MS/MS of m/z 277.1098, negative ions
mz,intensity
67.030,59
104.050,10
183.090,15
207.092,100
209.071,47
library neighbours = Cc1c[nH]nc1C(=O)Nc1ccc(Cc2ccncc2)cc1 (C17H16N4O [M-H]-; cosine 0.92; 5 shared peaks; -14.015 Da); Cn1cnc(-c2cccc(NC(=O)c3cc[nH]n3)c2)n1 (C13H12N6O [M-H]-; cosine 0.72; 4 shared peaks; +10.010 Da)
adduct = [M-H]-
neutral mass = 278.1168
formula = C16H14N4O
fragments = 209.071 C13H9N2O-, 183.090 C12H11N2-, 104.050 C7H6N-, 67.030 C3H3N2-
rdbe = 12
smiles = O=C(Nc1ccc(Cc2ccncc2)cc1)c1cc[nH]n1
instrument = Bruker timsTOF Pro 2
collision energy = 40 eV
ccs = 173.5
